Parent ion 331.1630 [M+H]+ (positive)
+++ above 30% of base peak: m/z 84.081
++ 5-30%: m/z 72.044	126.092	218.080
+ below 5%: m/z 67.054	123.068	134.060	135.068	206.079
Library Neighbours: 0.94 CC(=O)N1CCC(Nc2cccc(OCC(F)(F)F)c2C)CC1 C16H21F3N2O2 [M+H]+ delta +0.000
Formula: C16H21F3N2O2
Fragments: 218.080 C10H11F3NO+, 126.092 C7H12NO+, 84.081 C5H10N+
Smiles: CC(=O)N1CCC(Nc2ccc(C)cc2OCC(F)(F)F)CC1
Name: 1-(4-{[4-methyl-2-(2,2,2-trifluoroethoxy)phenyl]amino}piperidin-1-yl)ethan-1-one
Instrument: Bruker timsTOF Pro 2
Collision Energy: 40 eV
Ccs: 170.4
